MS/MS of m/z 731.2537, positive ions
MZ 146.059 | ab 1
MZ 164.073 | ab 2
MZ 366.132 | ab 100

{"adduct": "[2M+H]+", "formula": "C19H18F3NO3", "precursor_ion": "C38H37F6N2O6+", "groups": "lactam; alcohol; benzene ring; trifluoromethyl", "smiles": "O=C1CCc2cc(OCC(O)Cc3ccccc3C(F)(F)F)ccc2N1", "instrument": "Bruker timsTOF Pro 2", "collision_energy": "60 eV", "ccs": "292.4"}
